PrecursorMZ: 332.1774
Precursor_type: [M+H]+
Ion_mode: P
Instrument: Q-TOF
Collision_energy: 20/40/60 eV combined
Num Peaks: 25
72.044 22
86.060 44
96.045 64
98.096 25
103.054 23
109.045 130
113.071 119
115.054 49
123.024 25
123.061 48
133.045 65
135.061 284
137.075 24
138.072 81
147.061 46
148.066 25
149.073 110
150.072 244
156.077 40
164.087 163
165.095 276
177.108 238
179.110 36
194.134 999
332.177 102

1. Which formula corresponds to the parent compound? C18H22FN3O2
2. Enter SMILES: Cc1noc(C)c1NC(=O)NC1(C(C)(C)c2ccc(F)cc2)CC1
